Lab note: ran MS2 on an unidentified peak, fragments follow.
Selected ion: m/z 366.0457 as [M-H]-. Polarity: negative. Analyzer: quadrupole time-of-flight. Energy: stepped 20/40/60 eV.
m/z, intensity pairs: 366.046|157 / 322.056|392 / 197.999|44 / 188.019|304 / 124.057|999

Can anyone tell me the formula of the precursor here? C16H13FNO6S-
Which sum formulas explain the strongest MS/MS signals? 322.056 C15H13FNO4S-; 197.999 C8H6O4S-; 188.019 C7H7FNO2S-; 124.057 C7H7FN-
How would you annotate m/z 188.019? C7H7FNO2S-
Mass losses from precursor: CO2 (carbon dioxide) to 322.056
From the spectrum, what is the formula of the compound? C16H14FNO6S
Proposed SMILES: Cc1ccc(F)cc1NS(=O)(=O)c1cc2c(c(C(=O)O)c1)OCCO2
